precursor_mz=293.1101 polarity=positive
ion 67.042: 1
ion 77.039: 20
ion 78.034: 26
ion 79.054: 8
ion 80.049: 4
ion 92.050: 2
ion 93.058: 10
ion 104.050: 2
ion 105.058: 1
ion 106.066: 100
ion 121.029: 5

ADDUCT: [M+H]+
FORMULA: C15H14F2N2O2
FRAGMENTS: 106.066 C7H8N+; 78.034 C5H4N+; 77.039 C6H5+
DIAGNOSTIC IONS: 77.039 = phenyl
SMILES: c1cc(OC(F)F)ccc1C(=O)NCCc1cccnc1
INSTRUMENT: Bruker timsTOF Pro 2
COLLISION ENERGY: 60 eV
CCS: 169.7
